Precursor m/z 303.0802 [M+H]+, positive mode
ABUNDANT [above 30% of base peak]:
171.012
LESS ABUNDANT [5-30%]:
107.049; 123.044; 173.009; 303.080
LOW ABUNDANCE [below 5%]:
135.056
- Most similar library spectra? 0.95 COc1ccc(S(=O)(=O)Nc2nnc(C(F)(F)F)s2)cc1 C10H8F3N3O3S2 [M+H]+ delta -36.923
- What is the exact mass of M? 302.0725
- What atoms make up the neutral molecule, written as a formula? C15H14N2O3S
- Structure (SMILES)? COc1ccc(S(=O)(=O)n2c(C)nc3ccccc32)cc1
- Instrument: Bruker timsTOF Pro 2
- Energy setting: 20 eV
- CCS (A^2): 162.6
